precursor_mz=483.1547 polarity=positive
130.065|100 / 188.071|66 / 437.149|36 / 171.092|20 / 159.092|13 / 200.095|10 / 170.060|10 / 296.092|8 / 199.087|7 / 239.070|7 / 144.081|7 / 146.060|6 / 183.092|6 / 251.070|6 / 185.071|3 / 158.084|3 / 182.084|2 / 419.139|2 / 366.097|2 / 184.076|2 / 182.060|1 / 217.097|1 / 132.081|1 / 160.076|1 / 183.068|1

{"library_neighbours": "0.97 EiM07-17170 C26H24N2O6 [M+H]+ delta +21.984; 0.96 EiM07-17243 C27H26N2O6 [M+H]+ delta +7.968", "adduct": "[M+H]+", "neutral_mass": "482.1478", "formula": "C28H22N2O6", "precursor_ion": "C28H23N2O6+", "neutral_losses": "CH2O2 (formic acid (or H2O + CO)) to 437.149", "diagnostic_ions": "159.092 = tryptophan immonium; 130.065 = indolylmethyl (quinolinium)", "smiles": "c1cc(OCC(=O)NC(Cc2c[nH]c3ccccc23)C(=O)O)cc2oc(=O)cc(-c3ccccc3)c12", "instrument": "Orbitrap ID-X", "collision_energy": "30% (normalized)"}
